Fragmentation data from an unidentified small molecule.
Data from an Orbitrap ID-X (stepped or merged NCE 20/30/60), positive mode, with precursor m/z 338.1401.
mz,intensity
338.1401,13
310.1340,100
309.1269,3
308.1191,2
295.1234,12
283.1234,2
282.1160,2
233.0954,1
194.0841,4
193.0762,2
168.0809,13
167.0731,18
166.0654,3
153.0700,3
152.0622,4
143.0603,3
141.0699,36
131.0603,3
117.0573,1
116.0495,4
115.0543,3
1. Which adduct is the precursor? [M+H]+
2. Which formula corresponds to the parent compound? C21H15N5
3. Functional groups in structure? benzene ring, indole
4. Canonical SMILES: c1ccc(-c2ccc(-n3nnnc3-c3c[nH]c4ccccc34)cc2)cc1
